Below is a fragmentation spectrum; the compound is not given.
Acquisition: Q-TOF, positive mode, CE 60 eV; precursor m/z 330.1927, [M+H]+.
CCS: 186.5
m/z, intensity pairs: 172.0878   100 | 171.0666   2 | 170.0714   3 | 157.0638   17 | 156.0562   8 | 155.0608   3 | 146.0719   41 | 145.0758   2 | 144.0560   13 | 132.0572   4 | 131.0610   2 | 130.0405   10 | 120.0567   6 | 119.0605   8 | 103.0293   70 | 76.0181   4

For [M+H]+ the neutral molecule weighs 330.1927 - 1.0073 = 329.1854.
How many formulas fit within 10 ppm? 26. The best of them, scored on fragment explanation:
C17H23N5O2 +0.8 ppm, 100%
C14H24FN5O3 -2.7 ppm, 7%
C15H28N3O3P -4.3 ppm, 8%
C12H23F4N5O +4.7 ppm, 9%
C15H22F3N5 +8.2 ppm, 43%
best_formula=C17H23N5O2 ppm_error=+0.8 rdbe=9
How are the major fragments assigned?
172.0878 C10H10N3+, loss of C7H14N2O2
156.0562 C9H6N3+, loss of C8H18N2O2
146.0719 C8H8N3+, loss of C9H16N2O2
144.0560 C8H6N3+, loss of C9H18N2O2
130.0405 C7H4N3+, loss of C10H20N2O2
119.0605 C7H7N2+, loss of C10H17N3O2
103.0293 C6H3N2+, loss of C11H21N3O2
Substructure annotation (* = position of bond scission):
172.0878 *CCN(CC*)c1cc(C#N)ccn1
103.0293 *c1cc(C#N)ccn1
In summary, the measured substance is N1(C(C)C(=O)N2CCOCC2)CCN(c2cc(C#N)ccn2)CC1, of composition C17H23N5O2.
